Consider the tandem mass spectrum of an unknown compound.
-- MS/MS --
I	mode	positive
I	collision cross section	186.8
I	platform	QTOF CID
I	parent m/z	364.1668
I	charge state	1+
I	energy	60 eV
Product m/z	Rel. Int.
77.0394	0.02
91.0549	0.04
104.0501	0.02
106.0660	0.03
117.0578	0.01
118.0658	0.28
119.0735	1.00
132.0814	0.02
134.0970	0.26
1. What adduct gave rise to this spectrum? [M+H]+
2. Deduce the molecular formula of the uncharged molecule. C21H21N3O3
3. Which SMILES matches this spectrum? CCc1ccccc1N1CC(C(=O)N2CC(=O)Nc3ccccc32)CC1=O
